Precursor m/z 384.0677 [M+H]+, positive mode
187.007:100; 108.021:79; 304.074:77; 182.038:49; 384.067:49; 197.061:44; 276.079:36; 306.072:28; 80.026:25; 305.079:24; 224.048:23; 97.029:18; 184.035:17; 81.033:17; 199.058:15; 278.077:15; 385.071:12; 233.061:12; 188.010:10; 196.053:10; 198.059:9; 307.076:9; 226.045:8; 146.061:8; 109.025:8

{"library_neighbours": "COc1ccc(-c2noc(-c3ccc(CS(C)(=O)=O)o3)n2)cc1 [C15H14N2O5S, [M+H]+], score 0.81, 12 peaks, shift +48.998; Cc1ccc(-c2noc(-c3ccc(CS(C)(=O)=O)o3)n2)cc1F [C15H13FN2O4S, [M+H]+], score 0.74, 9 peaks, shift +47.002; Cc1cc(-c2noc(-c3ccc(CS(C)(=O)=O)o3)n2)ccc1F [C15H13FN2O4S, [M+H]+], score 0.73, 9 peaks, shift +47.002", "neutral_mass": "383.0594", "candidate_formulas": "C12H13ClF3N5O4 (-1.0 ppm), C17H18ClNO5S (+2.6 ppm), C9H13F4N3O9 (+4.3 ppm), C8H14F5N7OS2 (-4.5 ppm); 171 CHNOPSFCl formulas within 10 ppm", "formula": "C17H18ClNO5S", "groups": "amide; sulfone; methoxy; benzene ring; furan; aryl chloride", "smiles": "COc1ccc(Cl)c2c1N(C(=O)c1ccc(CS(C)(=O)=O)o1)CCC2", "instrument": "Bruker timsTOF Pro 2", "collision_energy": "20/40/60 eV combined", "ccs": "183.2"}
